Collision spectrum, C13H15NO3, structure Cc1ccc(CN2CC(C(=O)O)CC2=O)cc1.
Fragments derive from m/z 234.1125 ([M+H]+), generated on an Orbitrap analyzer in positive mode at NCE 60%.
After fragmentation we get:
strong (>30%): 105.0695
medium (5-30%): 79.0538 95.0488 103.0538
weak (<5%): 68.0491
